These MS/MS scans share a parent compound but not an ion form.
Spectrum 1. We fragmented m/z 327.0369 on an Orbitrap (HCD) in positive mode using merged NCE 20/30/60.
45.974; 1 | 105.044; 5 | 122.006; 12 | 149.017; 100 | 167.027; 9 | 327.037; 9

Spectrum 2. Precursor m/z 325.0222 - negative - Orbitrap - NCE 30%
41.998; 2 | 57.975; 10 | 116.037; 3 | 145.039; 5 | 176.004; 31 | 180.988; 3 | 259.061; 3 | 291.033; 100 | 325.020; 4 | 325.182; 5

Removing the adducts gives 326.0296 from 327.0369 as [M+H]+, 326.0295 from 325.0222 as [M-H]-.
- Provide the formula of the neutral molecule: C15H10N4OS2
- Peak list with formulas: from the [M-H]- precursor, 176.004 C8H4N2OS-; 145.039 C8H5N2O-; 116.037 C7H4N2-
- Resolved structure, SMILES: O=c1nc(SCc2cccc3nsnc23)[nH]c2ccccc12
